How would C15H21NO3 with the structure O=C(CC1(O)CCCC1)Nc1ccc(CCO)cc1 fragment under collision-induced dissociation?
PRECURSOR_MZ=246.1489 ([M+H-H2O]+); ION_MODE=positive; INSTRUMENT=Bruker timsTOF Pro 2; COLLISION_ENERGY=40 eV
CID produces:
67.054(3) C5H7+
77.039(28) C6H5+
79.054(10) C6H7+
81.070(4) C6H9+
83.086(5) C6H11+
91.055(16) C7H7+
103.054(17) C8H7+
106.065(100) C7H8N+
118.066(22) C8H8N+
120.081(36) C8H10N+
121.065(7) C8H9O+
136.076(11) C8H10NO+
164.070(3) C9H10NO2+
186.129(3) C13H16N+
